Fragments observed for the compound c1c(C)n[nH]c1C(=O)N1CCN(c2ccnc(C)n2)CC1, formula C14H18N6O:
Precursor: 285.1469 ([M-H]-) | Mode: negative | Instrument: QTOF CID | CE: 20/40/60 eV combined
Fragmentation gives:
(81.0462 10)[C4H5N2-] (108.0570 56)[C5H6N3-] (109.0409 6)[C5H5N2O-] (132.0559 15)[C7H6N3-] (150.0676 32)[C7H8N3O-] (177.0767 29)[C8H9N4O-] (177.1140 5)[C9H13N4-] (285.1475 100)[C14H17N6O-]
CCS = 175.9
